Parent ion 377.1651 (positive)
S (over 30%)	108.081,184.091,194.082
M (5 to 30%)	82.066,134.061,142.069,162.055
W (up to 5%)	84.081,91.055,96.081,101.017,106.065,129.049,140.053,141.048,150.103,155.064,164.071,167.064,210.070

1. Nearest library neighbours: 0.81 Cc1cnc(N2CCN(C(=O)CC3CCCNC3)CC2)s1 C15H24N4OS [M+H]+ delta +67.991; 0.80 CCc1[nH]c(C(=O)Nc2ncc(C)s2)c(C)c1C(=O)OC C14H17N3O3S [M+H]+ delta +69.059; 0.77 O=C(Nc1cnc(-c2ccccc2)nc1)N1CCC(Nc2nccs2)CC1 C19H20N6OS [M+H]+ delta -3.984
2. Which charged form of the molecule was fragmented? [M+H]+
3. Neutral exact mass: 376.1569
4. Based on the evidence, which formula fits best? C18H24N4O3S
5. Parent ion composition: C18H25N4O3S+
6. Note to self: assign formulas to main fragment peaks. 210.070 C9H12N3OS+; 194.082 C10H12NO3+; 184.091 C8H14N3S+; 167.064 C8H11N2S+; 162.055 C9H8NO2+; 134.061 C8H8NO+; 108.081 C7H10N+; 82.066 C5H8N+
7. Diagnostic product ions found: 84.081 = tetrahydropyridinium (piperidine type)
8. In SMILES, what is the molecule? CCc1[nH]c(C(=O)Nc2ncc(C3CCNCC3)s2)c(C)c1C(=O)OC
9. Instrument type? Bruker timsTOF Pro 2
10. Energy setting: 40 eV
11. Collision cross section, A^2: 207.5
